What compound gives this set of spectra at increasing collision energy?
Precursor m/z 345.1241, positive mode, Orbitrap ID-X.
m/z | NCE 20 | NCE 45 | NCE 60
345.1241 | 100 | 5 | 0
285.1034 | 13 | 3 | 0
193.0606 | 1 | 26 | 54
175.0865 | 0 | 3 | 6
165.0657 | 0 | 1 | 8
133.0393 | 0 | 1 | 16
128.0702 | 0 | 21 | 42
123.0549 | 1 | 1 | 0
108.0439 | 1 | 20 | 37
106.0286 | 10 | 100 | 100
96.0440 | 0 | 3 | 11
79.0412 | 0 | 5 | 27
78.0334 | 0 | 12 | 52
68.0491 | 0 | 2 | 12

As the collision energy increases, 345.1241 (C18H18FN2O4+) gives way to 106.0286 (C6H4NO+) as the dominant ion.
Adduct	[M+H]+
Fragments	285.1034 C16H14FN2O2+; 193.0606 C9H9N2O3+; 133.0393 C7H5N2O+; 128.0702 C6H10NO2+; 108.0439 C6H6NO+; 106.0286 C6H4NO+; 96.0440 C5H6NO+; 79.0412 C5H5N+
Formula	C18H17FN2O4
Smiles	c1ccncc1C(=O)N1CC(Oc2ccccc2F)CC1C(=O)OC
